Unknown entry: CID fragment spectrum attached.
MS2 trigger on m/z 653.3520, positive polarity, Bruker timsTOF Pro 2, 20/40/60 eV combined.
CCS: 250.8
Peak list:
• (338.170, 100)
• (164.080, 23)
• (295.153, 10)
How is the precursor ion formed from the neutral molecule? [2M+Na]+. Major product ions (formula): 338.170 C15H21N7NaO+, 164.080 C6H11N3NaO+. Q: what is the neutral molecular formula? C15H21N7O. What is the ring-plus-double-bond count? 9. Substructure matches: amide; primary amine; benzene ring; pyrrolidine. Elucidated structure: C1C(N)CCN1C(=O)C(CC)Nc1nnnn1-c1ccccc1. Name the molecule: 1-[(3S)-3-aminopyrrolidin-1-yl]-2-[(1-phenyl-1H-1,2,3,4-tetrazol-5-yl)amino]butan-1-one.
